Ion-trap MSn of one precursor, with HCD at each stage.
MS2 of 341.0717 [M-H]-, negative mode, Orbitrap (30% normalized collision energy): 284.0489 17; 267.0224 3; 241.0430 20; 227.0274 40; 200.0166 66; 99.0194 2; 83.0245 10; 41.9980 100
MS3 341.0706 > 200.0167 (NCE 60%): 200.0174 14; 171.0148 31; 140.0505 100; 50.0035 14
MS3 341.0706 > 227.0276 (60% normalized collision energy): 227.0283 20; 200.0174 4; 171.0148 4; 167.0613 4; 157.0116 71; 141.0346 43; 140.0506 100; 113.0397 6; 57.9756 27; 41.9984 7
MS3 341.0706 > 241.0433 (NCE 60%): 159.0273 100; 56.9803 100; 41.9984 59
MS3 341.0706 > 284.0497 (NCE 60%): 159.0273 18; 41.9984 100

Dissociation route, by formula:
C16H13N4O3S- -(C4H6N2O2)-> C12H7N2OS-
C16H13N4O3S- -(C3H4N2O2)-> C13H9N2OS-
C16H13N4O3S- -(C2H3NO)-> C14H10N3O2S-
- MolecularFormula: C16H14N4O3S
- Structure, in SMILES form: CNC(=O)NC(=O)Cn1cnc2sc(-c3ccccc3)cc2c1=O
